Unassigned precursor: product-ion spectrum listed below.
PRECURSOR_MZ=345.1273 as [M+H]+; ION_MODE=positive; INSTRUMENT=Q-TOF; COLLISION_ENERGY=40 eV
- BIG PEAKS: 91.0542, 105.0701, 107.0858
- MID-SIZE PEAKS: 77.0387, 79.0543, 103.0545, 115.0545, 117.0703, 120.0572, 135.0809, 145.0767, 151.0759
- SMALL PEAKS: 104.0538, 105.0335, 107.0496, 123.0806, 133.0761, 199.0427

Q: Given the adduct [M+H]+, what is the neutral mass? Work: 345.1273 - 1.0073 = 344.1200 Da.
Got 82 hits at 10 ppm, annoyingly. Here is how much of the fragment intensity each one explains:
C18H20N2O3S +1.6 ppm, 99%
C15H21FN2O4S -1.7 ppm, 99%
C10H16N8O6 +2.2 ppm, 99%
C13H15F3N6O2 -2.4 ppm, 99%
NOTE: C18H20N2O3S and C10H16N8O6 tie on coverage -> reporting C18H20N2O3S (+1.6 ppm, RDBE 10)
Subformula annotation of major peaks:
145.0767 C9H9N2+, loss of C9H12O3S
135.0809 C9H11O+, loss of C9H10N2O2S
120.0572 C8H8O+, loss of C10H13N2O2S
117.0703 C9H9+, loss of C9H12N2O3S
115.0545 C9H7+, loss of C9H14N2O3S
107.0858 C8H11+, loss of C10H10N2O3S
105.0701 C8H9+, loss of C10H12N2O3S
91.0542 C7H7+, loss of C11H14N2O3S
79.0543 C6H7+, loss of C12H14N2O3S
Which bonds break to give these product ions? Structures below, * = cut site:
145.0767 *N1CCN=C1c1ccccc1
135.0809 *c1ccc(OC)c(C)c1C
107.0858 *c1ccc(*)c(C)c1C
105.0701 *c1ccc(*)c(C)c1C
The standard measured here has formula C18H20N2O3S and structure COc1ccc(S(=O)(=O)N2CCN=C2c2ccccc2)c(C)c1C.
